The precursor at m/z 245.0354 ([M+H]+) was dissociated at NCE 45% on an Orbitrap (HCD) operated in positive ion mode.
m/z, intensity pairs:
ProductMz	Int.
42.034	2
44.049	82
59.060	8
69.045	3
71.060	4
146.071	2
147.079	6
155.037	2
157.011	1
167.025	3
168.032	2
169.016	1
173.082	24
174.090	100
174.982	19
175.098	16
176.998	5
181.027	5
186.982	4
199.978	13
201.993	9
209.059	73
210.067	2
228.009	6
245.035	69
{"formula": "C9H10Cl2N4", "smiles": "Nc1cc(Cl)c(NC2=NCCN2)c(Cl)c1", "name": "apraclonidine"}
